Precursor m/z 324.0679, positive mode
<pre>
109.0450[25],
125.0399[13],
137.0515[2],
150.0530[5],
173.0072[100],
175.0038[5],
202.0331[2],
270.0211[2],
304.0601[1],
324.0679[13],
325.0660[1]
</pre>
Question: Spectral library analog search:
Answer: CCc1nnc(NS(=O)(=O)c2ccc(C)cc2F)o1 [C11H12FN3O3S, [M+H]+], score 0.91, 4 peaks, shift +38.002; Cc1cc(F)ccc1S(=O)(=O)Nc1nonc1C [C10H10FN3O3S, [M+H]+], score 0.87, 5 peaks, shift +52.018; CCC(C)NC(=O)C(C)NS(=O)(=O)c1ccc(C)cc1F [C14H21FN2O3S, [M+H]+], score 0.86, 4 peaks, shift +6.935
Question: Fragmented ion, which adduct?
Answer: [M+H-NH3]+
Question: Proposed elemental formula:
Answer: C13H16F4N2O2S
Question: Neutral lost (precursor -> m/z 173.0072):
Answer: C6H8F3N
Question: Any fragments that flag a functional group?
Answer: 109.0450 = fluorobenzyl
Question: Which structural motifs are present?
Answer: primary amine; sulfonamide; benzene ring; piperidine; trifluoromethyl; aryl fluoride
Question: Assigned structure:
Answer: Cc1cccc(S(=O)(=O)N2CC(N)CCC2C(F)(F)F)c1F
Question: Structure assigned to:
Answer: 1-(2-fluoro-3-methylbenzenesulfonyl)-6-(trifluoromethyl)piperidin-3-amine
Question: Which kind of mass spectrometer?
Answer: Bruker timsTOF Pro 2
Question: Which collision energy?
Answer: 20 eV
Question: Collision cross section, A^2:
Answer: 152.6
